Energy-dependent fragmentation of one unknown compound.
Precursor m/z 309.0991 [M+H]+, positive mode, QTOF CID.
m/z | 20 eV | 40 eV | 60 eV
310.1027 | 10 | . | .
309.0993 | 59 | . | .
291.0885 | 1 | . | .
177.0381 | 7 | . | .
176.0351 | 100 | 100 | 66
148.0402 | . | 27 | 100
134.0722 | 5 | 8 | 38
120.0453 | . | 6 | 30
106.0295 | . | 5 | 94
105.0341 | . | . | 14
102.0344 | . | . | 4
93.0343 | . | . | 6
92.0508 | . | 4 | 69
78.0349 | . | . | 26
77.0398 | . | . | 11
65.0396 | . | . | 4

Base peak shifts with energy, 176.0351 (C9H6NO3+) first, then 148.0402 (C8H6NO2+) at the top of the ramp.
fragments	176.0351 C9H6NO3+, 148.0402 C8H6NO2+, 134.0722 C7H8N3+, 120.0453 C7H6NO+, 106.0295 C6H4NO+, 105.0341 C7H5O+, 92.0508 C6H6N+, 78.0349 C5H4N+
formula	C16H12N4O3
smiles	O=C1COc2cc(C(=O)Nc3nc4ccccc4[nH]3)ccc2N1
